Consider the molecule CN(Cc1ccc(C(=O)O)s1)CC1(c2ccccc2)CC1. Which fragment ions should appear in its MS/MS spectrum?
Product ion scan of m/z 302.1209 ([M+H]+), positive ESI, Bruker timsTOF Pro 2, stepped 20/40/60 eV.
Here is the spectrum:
      mass   Relative annotation
================================
   91.0548         46      C7H7+
  103.0548         47      C8H7+
  113.0061         12    C5H5OS+
  116.0624         10      C9H8+
  129.0702          9     C10H9+
  131.0860        100    C10H11+
  141.0008         42   C6H5O2S+
  302.1212         17 C17H20NO2S+
